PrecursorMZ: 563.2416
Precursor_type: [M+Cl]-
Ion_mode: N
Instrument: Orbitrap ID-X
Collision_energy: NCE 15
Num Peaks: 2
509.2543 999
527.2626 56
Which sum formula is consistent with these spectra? C30H40O8
Best-matching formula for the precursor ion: C30H40ClO8-
MS2 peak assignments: 527.2626 C30H39O8-; 509.2543 C30H37O7-
Can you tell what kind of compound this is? Lipids and lipid-like molecules / Steroids and steroid derivatives
Any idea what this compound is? Deacetyl ganoderic acid F
Connectivity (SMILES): CC(CC(=O)CC(C)C1CC(=O)C2(C)C3=C(C(=O)C(O)C12C)C1(C)CCC(=O)C(C)(C)C1CC3=O)C(=O)O
